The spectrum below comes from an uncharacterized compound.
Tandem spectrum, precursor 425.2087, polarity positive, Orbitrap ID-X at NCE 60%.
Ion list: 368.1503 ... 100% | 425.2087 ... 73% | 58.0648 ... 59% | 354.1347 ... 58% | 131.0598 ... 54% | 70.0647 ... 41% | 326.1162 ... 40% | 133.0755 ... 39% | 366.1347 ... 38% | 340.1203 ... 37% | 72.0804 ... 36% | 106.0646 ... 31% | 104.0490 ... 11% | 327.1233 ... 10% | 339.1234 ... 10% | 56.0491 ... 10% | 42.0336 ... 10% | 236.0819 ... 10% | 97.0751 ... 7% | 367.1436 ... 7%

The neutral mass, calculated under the [M+H]+ assumption, is 425.2087 - 1.0073 = 424.2014 Da.
Taking C25H24N6O from the 63 candidates at 5 ppm (+0.6 ppm error, RDBE 17).
Proposed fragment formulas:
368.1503 C22H18N5O+, loss of C3H7N
366.1347 C22H16N5O+, loss of C3H9N
354.1347 C21H16N5O+, loss of C4H9N
340.1203 C20H14N5O+, loss of C5H11N
327.1233 C20H15N4O+, loss of C5H10N2
326.1162 C20H14N4O+, loss of C5H11N2
72.0804 C4H10N+, loss of C21H15N5O
70.0647 C4H8N+, loss of C21H17N5O
58.0648 C3H8N+, loss of C22H17N5O
Q: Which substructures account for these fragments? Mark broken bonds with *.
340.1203 *N(*)c1ccc2nc(-c3ccc4nc(-c5cccc(O)c5)[nH]c4c3)[nH]c2c1
327.1233 *c1ccc2nc(-c3ccc4nc(-c5cccc(O)c5)[nH]c4c3)[nH]c2c1
326.1162 *c1ccc2nc(-c3ccc4nc(-c5cccc(O)c5)[nH]c4c3)[nH]c2c1
Thus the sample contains meta-Hoechst (C25H24N6O), drawn as CN1CCN(c2ccc3nc(-c4ccc5nc(-c6cccc(O)c6)[nH]c5c4)[nH]c3c2)CC1.
